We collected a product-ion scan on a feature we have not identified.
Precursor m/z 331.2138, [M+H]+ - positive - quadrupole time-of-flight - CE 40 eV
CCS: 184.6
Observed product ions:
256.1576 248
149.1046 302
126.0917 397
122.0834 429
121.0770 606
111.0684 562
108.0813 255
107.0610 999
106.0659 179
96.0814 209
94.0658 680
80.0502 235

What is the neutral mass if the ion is [M+H]+? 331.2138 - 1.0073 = 330.2065 Da.
19 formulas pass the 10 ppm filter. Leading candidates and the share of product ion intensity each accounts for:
C15H27FN4O3 -0.6 ppm, 100%
C16H31N2O3P -2.1 ppm, 95%
C18H26N4O2 +2.9 ppm, 100%
C11H23FN10O +7.5 ppm, 100%
Fragment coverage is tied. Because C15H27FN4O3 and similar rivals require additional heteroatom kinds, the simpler C18H26N4O2 is chosen (+2.9 ppm; RDBE 8).
Interpretation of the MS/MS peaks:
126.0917 C7H12NO+, loss of C11H15N3O
122.0834 C7H10N2+, loss of C11H17N2O2
121.0770 C7H9N2+, loss of C11H18N2O2
108.0813 C7H10N+, loss of C11H17N3O2
107.0610 C6H7N2+, loss of C12H20N2O2
106.0659 C7H8N+, loss of C11H19N3O2
96.0814 C6H10N+, loss of C12H17N3O2
94.0658 C6H8N+, loss of C12H19N3O2
80.0502 C5H6N+, loss of C13H21N3O2
Explained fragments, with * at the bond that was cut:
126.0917 *CCN1CC(*)C(OC)C1
The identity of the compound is COC1CN(CCOc2cc(C)ccc2C)CC1c1cn(C)nn1, formula C18H26N4O2.
